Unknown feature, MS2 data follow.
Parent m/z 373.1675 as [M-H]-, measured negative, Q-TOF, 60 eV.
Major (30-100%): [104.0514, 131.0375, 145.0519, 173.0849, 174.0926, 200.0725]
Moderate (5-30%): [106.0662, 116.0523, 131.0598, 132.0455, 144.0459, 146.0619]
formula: C22H22N4O2
smiles: c1(C)ccccc1-n1nccc1NC(=O)Cc1ccc(N2CCCC2=O)cc1
